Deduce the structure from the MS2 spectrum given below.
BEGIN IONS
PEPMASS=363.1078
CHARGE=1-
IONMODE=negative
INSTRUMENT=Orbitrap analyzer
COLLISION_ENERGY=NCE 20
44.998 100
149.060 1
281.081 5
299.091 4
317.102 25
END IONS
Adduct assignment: [M+HCOO]-. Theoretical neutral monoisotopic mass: 318.1103. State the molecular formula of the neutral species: C17H18O6. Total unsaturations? 9. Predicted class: Pyrans / Pyranones and derivatives. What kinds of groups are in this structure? alcohol; benzene ring. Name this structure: Agarotetrol. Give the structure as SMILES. O=c1cc(CCc2ccccc2)oc2c1C(O)C(O)C(O)C2O.
